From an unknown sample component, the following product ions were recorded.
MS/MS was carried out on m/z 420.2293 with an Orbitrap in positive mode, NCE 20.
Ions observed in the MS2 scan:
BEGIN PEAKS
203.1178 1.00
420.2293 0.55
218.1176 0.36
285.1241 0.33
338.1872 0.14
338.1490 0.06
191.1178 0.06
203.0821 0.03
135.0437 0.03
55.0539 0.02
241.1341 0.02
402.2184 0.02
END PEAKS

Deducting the [M+H]+ adduct from the precursor gives 420.2293 - 1.0073 = 419.2220 Da.
Entry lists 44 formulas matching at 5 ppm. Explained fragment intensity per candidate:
C22H30FN3O4 0.0 ppm, 97%
C18H29N9OS +1.1 ppm, 98%
C16H31FN7O3P +2.4 ppm, 97%
C25H29N3O3 +2.7 ppm, 100%
Tied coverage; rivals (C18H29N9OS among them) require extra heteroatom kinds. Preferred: C25H29N3O3, +2.7 ppm, RDBE 13.
The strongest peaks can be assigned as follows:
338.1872 C20H24N3O2+, loss of C5H6O
285.1241 C16H17N2O3+, loss of C9H13N
218.1176 C13H16NO2+, loss of C12H14N2O
203.1178 C12H15N2O+, loss of C13H15NO2
203.0821 C11H11N2O2+, loss of C14H19NO
191.1178 C11H15N2O+, loss of C14H15NO2
The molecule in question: 1-(3-CYCLOBUTANEAMIDOPHENYL)-5-OXO-N-[4-(PROPAN-2-YL)PHENYL]PYRROLIDINE-3-CARBOXAMIDE (C25H29N3O3), SMILES CC(C)c1ccc(NC(=O)C2CC(=O)N(c3cccc(NC(=O)C4CCC4)c3)C2)cc1.
